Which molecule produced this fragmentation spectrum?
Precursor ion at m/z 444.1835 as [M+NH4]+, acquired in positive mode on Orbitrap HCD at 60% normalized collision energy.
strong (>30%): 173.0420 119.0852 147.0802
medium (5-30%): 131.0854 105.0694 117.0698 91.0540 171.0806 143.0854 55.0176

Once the [M+NH4]+ adduct is accounted for, M = 444.1835 - 18.0338 = 426.1497 Da.
Searched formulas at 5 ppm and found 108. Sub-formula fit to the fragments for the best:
C22H28F2O2S2 -0.5 ppm, 100%
C16H22N6O8 -0.6 ppm, 100%
C24H26O5S -1.0 ppm, 100%
Same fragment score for C24H26O5S and C16H22N6O8; reported formula C24H26O5S (error -1.0 ppm, RDBE 12).
Reading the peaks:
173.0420 C11H9S+, loss of C13H21NO5
147.0802 C10H11O+, loss of C14H19NO4S
131.0854 C10H11+, loss of C14H19NO5S
119.0852 C9H11+, loss of C15H19NO5S
105.0694 C8H9+, loss of C16H21NO5S
We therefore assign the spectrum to C1(CO)OC(c2ccc(C)c(Cc3ccc(-c4ccccc4)s3)c2)C(O)C(O)C1O, a compound of formula C24H26O5S.
